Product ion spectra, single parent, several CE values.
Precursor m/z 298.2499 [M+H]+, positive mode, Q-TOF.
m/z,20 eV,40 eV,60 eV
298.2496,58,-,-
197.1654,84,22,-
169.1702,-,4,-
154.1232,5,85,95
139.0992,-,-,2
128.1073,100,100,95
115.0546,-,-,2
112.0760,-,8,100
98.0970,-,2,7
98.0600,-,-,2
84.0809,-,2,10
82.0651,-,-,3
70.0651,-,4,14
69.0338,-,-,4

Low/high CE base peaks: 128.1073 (C7H14NO+) / 112.0760 (C6H10NO+).
Formula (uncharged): C16H31N3O2
Which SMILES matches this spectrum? CCCN1CCN(CCN2CCOCC2C)C(C)(C)C1=O
